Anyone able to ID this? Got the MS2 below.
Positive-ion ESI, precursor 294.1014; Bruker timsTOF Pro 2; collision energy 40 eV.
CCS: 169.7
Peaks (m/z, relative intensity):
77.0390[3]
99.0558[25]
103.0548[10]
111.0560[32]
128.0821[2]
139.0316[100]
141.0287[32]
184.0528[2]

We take [M+H]+, so the intact neutral weighs 294.1014 - 1.0073 = 293.0941 Da.
Of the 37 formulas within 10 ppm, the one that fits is C14H16ClN3O2 (+3.5 ppm, RDBE 8).
Here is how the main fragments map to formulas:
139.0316 C8H8Cl+, loss of C6H9N3O2
111.0560 C5H7N2O+, loss of C9H10ClNO
103.0548 C8H7+, loss of C6H10ClN3O2
99.0558 C4H7N2O+, loss of C10H10ClNO
77.0390 C6H5+, loss of C8H12ClN3O2; phenyl
Fragment-to-structure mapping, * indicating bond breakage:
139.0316 *Cc1ccc(C)c(Cl)c1
111.0560 *CCc1nc(C)no1
103.0548 *Cc1ccc(C)c(*)c1
99.0558 *Cc1nc(C)no1
The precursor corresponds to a C14H16ClN3O2 species with structure Cc1noc(CCNC(=O)Cc2ccc(C)c(Cl)c2)n1.
